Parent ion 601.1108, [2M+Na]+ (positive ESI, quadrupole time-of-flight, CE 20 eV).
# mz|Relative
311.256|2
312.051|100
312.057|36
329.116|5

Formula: C11H15NO6S
